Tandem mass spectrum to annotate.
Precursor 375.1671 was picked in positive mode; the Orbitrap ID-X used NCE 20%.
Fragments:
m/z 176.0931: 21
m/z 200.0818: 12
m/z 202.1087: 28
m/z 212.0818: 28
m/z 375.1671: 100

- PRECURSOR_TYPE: [M+H]+
- Chemical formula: C19H18N8O
- Report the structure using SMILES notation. Cc1nc2ncnn2c(N2CC(n3nc(-c4ccncc4)ccc3=O)C2)c1C
